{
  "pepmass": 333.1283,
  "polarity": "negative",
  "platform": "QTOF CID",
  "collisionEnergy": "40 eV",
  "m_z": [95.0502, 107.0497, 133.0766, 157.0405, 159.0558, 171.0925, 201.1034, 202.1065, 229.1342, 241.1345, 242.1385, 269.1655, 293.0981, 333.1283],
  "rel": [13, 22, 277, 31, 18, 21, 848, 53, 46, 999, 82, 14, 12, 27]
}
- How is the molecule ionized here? [M-H]-
- Formulas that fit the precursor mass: C12H25F2O6P (-0.3 ppm), C25H18O (-0.6 ppm), C17H22N2O3S (+1.4 ppm), C12H23ClN6OS (+3.9 ppm), C11H22ClF3N4O2 (-8.3 ppm); 61 CHNOPSFCl formulas within 10 ppm
- Provide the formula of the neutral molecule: C17H22N2O3S
- Calc. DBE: 8
- Translate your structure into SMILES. C1CN(c2cc(NC(=O)C3(C)CC(=C)C3)ccc2C)S(=O)(=O)C1
